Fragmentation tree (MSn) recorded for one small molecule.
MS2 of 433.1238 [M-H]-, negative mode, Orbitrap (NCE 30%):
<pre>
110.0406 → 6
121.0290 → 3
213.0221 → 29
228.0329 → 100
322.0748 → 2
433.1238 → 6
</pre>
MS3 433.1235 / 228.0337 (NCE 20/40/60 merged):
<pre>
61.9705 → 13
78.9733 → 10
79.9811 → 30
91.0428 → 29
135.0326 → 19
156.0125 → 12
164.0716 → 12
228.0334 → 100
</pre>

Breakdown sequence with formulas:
C21H22FN2O5S-, minus C12H12FNO gives C9H10NO4S-
formula: C21H23FN2O5S
smiles: c1cc(C(=O)OCC)cc(S(=O)(=O)N2CCC(C(=O)Nc3ccc(F)cc3)CC2)c1
